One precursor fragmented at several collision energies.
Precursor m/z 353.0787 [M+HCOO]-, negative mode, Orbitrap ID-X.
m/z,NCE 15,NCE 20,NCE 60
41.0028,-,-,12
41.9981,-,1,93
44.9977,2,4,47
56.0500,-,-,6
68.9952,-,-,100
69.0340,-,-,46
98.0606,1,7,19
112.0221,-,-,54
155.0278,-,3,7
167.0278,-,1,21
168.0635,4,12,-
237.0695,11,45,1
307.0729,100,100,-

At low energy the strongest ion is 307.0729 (C12H14F3N2O2S-), but at high energy 68.9952 (CF3-) outgrows it.
Fragments: 307.0729 C12H14F3N2O2S-; 112.0221 C5H6NS-; 98.0606 C5H8NO-; 69.0340 C4H5O-; 68.9952 CF3-; 41.9981 CNO-; 41.0028 C2HO-
Formula: C12H15F3N2O2S
Smiles: N(C(=O)N1CCC(O)(C(F)(F)F)CC1)c1cscc1C
